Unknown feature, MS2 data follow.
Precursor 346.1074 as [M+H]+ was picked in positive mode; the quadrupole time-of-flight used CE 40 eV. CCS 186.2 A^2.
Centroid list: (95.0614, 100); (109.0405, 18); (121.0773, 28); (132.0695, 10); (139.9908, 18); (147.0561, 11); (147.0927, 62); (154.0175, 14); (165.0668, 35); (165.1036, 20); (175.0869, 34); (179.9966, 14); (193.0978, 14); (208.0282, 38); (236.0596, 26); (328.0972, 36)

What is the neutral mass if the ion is [M+H]+? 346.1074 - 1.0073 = 345.1001 Da.
A 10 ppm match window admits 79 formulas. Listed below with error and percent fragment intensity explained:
C11H13F2N7O4 +1.2 ppm, 100%
C13H19N3O6S +1.9 ppm, 100%
C16H16ClN5O2 +2.5 ppm, 100%
C15H16N5O3P +3.0 ppm, 100%
C14H12FN7O3 +4.5 ppm, 100%
Tie-break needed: C16H16ClN5O2 = C11H13F2N7O4 on fragment coverage. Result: C16H16ClN5O2 (+2.5 ppm, RDBE 11).
Identify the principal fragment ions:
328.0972 C16H15ClN5O+, loss of water (H2O)
236.0596 C11H11ClN3O+, loss of C5H6N2O
208.0282 C9H7ClN3O+, loss of C7H10N2O
179.9966 C7H3ClN3O+, loss of C9H14N2O
165.1036 C9H13N2O+, loss of C7H4ClN3O
154.0175 C6H5ClN3+, loss of C10H12N2O2
147.0561 C8H7N2O+, loss of C8H10ClN3O
109.0405 C5H5N2O+, loss of C11H12ClN3O
95.0614 C5H7N2+, loss of C11H10ClN3O2
Annotated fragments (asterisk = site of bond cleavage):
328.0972 *CCCC(c1nnc(-c2ccncc2Cl)o1)C(*)c1cnn(C)c1
236.0596 *CCCC(*)c1nnc(-c2ccncc2Cl)o1
208.0282 *CC(*)c1nnc(-c2ccncc2Cl)o1
179.9966 *c1nnc(-c2ccncc2Cl)o1
The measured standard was 3-chloro-4-{5-[(2R,3R)-2-(1-methyl-1H-pyrazol-4-yl)oxan-3-yl]-1,3,4-oxadiazol-2-yl}pyridine (C16H16ClN5O2), SMILES Cn1cc(C2OCCCC2c2nnc(-c3ccncc3Cl)o2)cn1.
